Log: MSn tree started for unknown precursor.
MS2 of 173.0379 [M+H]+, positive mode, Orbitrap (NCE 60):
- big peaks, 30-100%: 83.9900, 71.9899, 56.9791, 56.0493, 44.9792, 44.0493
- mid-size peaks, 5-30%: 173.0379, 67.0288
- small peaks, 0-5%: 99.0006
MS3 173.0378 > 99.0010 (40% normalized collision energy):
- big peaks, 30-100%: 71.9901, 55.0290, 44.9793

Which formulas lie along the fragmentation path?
C6H9N2O2S+ -(C3H6O2)-> C3H3N2S+
1. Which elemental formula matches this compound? C6H8N2O2S
2. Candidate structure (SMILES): CCNc1nc(C(=O)O)cs1
